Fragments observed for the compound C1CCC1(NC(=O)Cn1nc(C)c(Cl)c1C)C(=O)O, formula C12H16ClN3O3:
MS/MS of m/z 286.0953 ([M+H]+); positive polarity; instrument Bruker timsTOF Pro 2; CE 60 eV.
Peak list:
75.000 (34)
77.039 (123)
79.055 (21)
80.051 (250)
81.058 (196)
82.066 (32)
102.011 (260)
107.061 (36)
108.068 (53)
116.027 (261)
131.037 (21)
142.030 (37)
143.038 (999)
